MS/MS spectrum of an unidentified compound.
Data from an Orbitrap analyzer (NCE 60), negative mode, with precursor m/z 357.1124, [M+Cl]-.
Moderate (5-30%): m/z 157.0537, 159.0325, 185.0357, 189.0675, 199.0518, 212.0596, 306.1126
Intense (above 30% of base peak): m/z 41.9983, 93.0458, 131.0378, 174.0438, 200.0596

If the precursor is [M+Cl]-, then M = 357.1124 - 34.9694 = 322.1430 Da.
The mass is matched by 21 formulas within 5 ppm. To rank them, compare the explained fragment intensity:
C18H18N4O2 +0.1 ppm, 100%
C9H20FN8O2P -0.3 ppm, 100%
C10H20ClFN8O -0.8 ppm, 98%
C13H18F4N4O +4.1 ppm, 98%
C11H15FN10O +4.9 ppm, 98%
Tie-break: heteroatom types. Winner C18H18N4O2 (+0.1 ppm, RDBE 12); runner-up C9H20FN8O2P needs more element kinds.
Taking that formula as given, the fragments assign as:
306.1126 C17H14N4O2-, loss of CH4Cl
199.0518 C11H7N2O2-, loss of C7H11ClN2
189.0675 C10H9N2O2-, loss of C8H9ClN2
185.0357 C10H5N2O2-, loss of C8H13ClN2
93.0458 C5H5N2-, loss of C13H13ClN2O2
41.9983 CNO-, loss of C17H18ClN3O; cyanate
Which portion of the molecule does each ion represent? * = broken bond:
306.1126 *Oc1ccc2cc(C(=O)NC3CN(c4ccccn4)C3)[nH]c2c1
199.0518 *C(*)NC(=O)c1cc2ccc(OC)cc2[nH]1
189.0675 *NC(=O)c1cc2ccc(OC)cc2[nH]1
93.0458 *N(*)c1ccccn1
Thus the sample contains 6-methoxy-N-[1-(pyridin-2-yl)azetidin-3-yl]-1H-indole-2-carboxamide (C18H18N4O2), drawn as COc1ccc2cc(C(=O)NC3CN(c4ccccn4)C3)[nH]c2c1.
